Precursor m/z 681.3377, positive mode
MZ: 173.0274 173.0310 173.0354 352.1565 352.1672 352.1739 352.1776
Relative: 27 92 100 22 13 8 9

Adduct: [2M+Na]+
Neutral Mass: 329.1739
Formula: C18H23N3O3
Precursor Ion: C36H46N6NaO6+
Fragments: 173.0354 C9H5N2O2+
Groups: methoxy; urea; benzene ring; pyridine
Smiles: COc1ccc(CC(C)CNC(=O)Nc2cccn(C)c2=O)cc1
Instrument: Bruker timsTOF Pro 2
Collision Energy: 60 eV
Ccs: 250.9
